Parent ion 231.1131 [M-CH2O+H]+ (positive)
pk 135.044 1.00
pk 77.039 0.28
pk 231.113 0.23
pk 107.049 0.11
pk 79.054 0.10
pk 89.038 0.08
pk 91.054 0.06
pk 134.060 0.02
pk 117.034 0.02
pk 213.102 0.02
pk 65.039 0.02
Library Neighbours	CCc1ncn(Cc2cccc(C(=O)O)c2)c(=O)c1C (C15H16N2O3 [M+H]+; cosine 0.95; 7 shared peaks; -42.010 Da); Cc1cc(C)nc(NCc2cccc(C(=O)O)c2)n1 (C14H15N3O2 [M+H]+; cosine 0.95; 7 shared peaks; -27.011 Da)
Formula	C14H16N2O3
Fragments	135.044 C8H7O2+; 107.049 C7H7O+; 89.038 C7H5+; 79.054 C6H7+; 77.039 C6H5+
Diagnostic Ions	77.039 = phenyl
Smiles	CC1CCC(C(=O)N2CC(=O)Nc3ccccc32)O1
Instrument	Bruker timsTOF Pro 2
Collision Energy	stepped 20/40/60 eV
Ccs	152.6
